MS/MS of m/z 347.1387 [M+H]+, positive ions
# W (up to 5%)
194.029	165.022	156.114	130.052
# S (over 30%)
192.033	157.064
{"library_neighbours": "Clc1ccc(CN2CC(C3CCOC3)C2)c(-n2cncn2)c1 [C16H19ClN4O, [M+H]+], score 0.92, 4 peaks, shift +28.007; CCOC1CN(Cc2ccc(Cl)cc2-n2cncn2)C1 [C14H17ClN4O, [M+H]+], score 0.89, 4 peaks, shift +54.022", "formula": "C16H19ClN6O", "smiles": "c1(-n2cncn2)cc(Cl)ccc1CN1CCC2C(C1)NC(=O)N2C", "instrument": "Bruker timsTOF Pro 2", "collision_energy": "40 eV", "ccs": "177.6"}
